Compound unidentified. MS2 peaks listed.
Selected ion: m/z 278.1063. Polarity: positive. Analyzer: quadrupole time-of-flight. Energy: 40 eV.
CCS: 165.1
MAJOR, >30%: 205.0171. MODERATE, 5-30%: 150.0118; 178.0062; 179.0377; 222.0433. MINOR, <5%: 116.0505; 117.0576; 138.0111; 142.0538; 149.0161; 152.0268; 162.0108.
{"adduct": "[M+H]+", "neutral_mass": "277.0982", "fragments": "222.0433 C10H9ClN3O+; 205.0171 C10H6ClN2O+; 179.0377 C9H8ClN2+", "formula": "C14H16ClN3O", "rdbe": "8", "groups": "amide; benzene ring; pyrazole; aryl chloride", "smiles": "C(C)(C)(C)n1cc(C(N)=O)c(-c2ccccc2Cl)n1"}
